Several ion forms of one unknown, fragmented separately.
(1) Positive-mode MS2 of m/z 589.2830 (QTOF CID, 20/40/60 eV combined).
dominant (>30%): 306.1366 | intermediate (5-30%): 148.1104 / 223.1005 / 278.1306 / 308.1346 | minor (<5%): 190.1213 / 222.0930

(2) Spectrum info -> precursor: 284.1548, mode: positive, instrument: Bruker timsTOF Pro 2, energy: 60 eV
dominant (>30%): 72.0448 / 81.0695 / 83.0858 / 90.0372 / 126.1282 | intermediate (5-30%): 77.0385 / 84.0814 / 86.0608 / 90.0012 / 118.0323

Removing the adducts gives 283.1469 from 589.2830 as [2M+Na]+; 283.1475 from 284.1548 as [M+H]+.
1. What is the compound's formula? C12H21N5OS
2. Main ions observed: from the [2M+Na]+ precursor, 306.1366 C12H21N5NaOS+, 222.0930 C10H17NNaOS+, 190.1213 C10H17NNaO+, 148.1104 C8H15NNa+
3. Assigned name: N-cyclohexyl-N-ethyl-2-[(1-methyl-1H-1,2,3,4-tetrazol-5-yl)sulfanyl]acetamide
4. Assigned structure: CCN(C(=O)CSc1nnnn1C)C1CCCCC1
